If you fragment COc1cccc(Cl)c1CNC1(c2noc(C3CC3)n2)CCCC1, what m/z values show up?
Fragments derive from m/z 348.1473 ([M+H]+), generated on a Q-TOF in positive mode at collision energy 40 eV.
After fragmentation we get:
strong (>30%): [155.0265 [C8H8ClO+] 125.0158 [C7H6Cl+]]
medium (5-30%): [127.0314 [C7H8Cl+] 91.0547 [C7H7+]]
weak (<5%): [89.0392 [C7H5+] 238.0999 [C13H17ClNO+] 153.0219]
